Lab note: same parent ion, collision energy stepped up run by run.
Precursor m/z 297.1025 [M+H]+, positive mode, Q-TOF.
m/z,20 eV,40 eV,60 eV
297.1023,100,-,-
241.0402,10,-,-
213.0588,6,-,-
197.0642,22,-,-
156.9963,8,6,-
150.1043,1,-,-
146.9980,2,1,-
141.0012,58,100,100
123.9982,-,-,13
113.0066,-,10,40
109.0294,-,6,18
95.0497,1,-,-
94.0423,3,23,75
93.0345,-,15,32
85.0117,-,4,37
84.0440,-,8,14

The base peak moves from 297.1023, C12H17N4O3S+, at the lowest energy to 141.0012, C6H5O2S+, at the highest.
Question: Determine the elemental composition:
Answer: C12H16N4O3S
Question: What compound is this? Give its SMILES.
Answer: CC(C)COc1ccc(S(=O)(=O)Nc2c[nH]nn2)cc1
